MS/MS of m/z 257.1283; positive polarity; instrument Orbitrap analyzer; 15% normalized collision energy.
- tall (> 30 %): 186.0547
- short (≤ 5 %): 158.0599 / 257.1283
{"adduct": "[M+H]+", "formula": "C15H16N2O2", "smiles": "CC1CN(C(=O)COc2cccc3cccnc23)C1"}
